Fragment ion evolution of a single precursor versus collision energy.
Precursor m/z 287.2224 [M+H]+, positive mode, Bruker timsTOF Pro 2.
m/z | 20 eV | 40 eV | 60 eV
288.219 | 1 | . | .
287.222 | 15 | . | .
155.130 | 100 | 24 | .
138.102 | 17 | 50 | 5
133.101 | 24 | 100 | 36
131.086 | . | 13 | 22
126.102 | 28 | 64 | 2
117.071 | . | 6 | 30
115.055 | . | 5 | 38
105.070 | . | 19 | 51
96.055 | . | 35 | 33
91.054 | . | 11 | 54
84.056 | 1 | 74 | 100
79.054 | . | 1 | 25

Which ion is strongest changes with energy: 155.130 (C7H15N4+) at the low end, 84.056 (C3H6N3+) at the high end.
Question: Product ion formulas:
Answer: 155.130 C7H15N4+; 138.102 C7H12N3+; 133.101 C10H13+; 131.086 C10H11+; 126.102 C6H12N3+; 117.071 C9H9+; 115.055 C9H7+; 105.070 C8H9+
Question: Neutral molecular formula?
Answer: C17H26N4
Question: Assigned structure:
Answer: CCCn1c(C)nnc1CNC(C)c1cccc(C)c1C
